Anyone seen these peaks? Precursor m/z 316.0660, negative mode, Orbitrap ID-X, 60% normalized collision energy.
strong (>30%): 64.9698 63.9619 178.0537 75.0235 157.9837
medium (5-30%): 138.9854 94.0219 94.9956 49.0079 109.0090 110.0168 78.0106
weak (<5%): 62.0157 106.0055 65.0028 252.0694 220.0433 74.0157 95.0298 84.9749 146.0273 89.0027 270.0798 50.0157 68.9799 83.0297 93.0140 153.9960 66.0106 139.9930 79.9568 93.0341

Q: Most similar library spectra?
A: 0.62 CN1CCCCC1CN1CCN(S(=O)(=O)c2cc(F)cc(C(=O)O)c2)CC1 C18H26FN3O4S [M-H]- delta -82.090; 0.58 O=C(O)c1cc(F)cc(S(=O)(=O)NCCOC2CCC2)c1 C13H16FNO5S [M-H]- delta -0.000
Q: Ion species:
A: [M-H]-
Q: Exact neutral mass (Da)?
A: 317.0733
Q: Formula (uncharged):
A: C13H16FNO5S
Q: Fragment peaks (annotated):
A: 178.0537 C6H12NO3S-; 138.9854 C6H3O2S-; 110.0168 C6H3FO-; 109.0090 C6H2FO-; 94.0219 C6H3F-; 75.0235 C6H3-; 64.9698 HO2S-; 63.9619 O2S-
Q: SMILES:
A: c1cc(S(=O)(=O)N2CCC(OC)CC2)c(F)cc1C(=O)O
